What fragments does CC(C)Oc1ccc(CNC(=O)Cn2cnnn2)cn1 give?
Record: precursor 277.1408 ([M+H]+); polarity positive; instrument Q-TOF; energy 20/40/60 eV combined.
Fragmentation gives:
high (above 30% of base peak) | 108.045 [C6H6NO+]
mid (5-30%) | 80.051 [C5H6N+] 235.094 [C9H11N6O2+]
low (below 5%) | 100.051
